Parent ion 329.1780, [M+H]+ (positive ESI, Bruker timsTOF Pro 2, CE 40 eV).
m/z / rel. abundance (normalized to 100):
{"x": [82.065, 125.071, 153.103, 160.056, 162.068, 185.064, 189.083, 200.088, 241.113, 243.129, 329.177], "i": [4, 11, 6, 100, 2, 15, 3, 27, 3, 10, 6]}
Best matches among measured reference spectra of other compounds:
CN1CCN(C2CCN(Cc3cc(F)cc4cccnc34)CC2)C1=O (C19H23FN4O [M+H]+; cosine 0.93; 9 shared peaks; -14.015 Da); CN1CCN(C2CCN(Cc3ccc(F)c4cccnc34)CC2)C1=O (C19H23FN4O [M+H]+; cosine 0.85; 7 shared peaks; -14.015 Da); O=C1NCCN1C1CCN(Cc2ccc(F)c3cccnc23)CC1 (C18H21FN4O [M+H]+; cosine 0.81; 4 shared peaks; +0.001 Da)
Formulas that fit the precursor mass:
C18H21FN4O (+2.4 ppm), C16H26FN2O2P (-2.6 ppm), C8H22F2N10S (-3.2 ppm), C13H24N6O2S (+7.9 ppm), C15H25FN4OS (-7.9 ppm); 40 CHNOPSFCl formulas within 10 ppm
Which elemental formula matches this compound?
C18H21FN4O
What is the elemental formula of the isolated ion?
C18H22FN4O+
MS2 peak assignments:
243.129 C15H16FN2+; 200.088 C13H11FN+; 189.083 C11H10FN2+; 185.064 C12H8FN+; 160.056 C10H7FN+; 153.103 C8H13N2O+; 125.071 C6H9N2O+; 82.065 C5H8N+
Detected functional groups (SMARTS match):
tertiary amine, urea, benzene ring, pyridine, piperidine, aryl fluoride
SMILES:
C1(=O)NCCN1C1CCN(Cc2cc(F)cc3cccnc23)CC1
